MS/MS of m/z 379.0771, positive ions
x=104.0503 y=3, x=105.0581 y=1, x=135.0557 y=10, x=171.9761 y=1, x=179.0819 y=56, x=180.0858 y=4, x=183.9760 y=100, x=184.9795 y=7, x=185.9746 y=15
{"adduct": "[M+H]+", "formula": "C16H19BrN4O2", "smiles": "C1(C)OC(C)Cc2c(C(=O)NCCc3ccncc3Br)n[nH]c21", "instrument": "Bruker timsTOF Pro 2", "collision_energy": "40 eV", "ccs": "183.3"}
